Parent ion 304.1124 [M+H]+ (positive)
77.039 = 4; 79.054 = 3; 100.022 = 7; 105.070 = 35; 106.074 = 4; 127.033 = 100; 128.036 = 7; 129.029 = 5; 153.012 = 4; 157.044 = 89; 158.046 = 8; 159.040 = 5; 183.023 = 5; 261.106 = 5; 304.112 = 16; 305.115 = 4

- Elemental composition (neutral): C15H17N3O2S
- For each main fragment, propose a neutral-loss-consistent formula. 157.044 C6H9N2OS+; 153.012 C6H5N2OS+; 127.033 C5H7N2S+; 105.070 C8H9+; 100.022 C4H6NS+; 79.054 C6H7+; 77.039 C6H5+
- Key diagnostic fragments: 77.039 = phenyl
- Present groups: urea, benzene ring, thiazole
- Report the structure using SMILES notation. Cc1cccc(CNC(=O)Nc2nc3c(s2)COCC3)c1
- Name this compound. 1-[(3-methylphenyl)methyl]-3-{4H,6H,7H-pyrano[4,3-d][1,3]thiazol-2-yl}urea
- Instrument: Bruker timsTOF Pro 2
- Which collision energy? 20/40/60 eV combined
- CCS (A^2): 172.1
